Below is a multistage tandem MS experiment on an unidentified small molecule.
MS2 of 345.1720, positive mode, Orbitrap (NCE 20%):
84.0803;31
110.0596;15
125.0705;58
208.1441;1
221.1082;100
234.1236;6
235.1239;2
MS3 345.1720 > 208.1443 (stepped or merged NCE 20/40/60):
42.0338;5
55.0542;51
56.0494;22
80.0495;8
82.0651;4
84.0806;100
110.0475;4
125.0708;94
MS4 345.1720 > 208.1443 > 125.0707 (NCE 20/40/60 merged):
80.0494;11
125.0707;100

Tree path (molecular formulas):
C18H22FN4O2+ -(C7H4FNO)-> C11H18N3O+ -(C5H9N)-> C6H9N2O+
Q: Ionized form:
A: [M+H]+
Q: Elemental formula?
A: C18H21FN4O2
Q: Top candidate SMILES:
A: CCc1cnc(OC2CCN(C(=O)Nc3ccccc3F)CC2)nc1
